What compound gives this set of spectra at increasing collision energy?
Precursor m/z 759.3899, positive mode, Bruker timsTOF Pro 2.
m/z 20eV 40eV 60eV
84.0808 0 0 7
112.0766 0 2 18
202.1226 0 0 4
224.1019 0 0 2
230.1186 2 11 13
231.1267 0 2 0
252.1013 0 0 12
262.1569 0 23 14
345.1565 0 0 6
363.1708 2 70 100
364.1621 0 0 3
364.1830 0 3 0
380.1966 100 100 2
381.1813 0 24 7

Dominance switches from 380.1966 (C22H26N3O3+) to 363.1708 (C22H23N2O3+) across the collision energy range.
1. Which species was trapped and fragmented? [2M+H]+
2. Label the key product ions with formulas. 380.1966 C22H26N3O3+; 363.1708 C22H23N2O3+; 262.1569 C14H20N3O2+; 230.1186 C14H16NO2+; 112.0766 C6H10NO+
3. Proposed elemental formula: C22H25N3O3
4. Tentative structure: Cc1ccc(C(N)=O)cc1NC(=O)C1CCCN(C(=O)Cc2ccccc2)C1
